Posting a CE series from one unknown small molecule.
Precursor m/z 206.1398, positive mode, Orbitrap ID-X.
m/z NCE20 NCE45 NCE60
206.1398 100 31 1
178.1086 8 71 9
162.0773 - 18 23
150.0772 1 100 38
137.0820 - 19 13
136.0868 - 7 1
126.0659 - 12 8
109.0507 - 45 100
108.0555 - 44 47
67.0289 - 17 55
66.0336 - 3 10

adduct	[M+H]+
fragments	178.1086 C8H12N5+, 162.0773 C7H8N5+, 150.0772 C6H8N5+
formula	C10H15N5
smiles	CCN(CC)c1cc(C)nc2ncnn12
name	trapidil
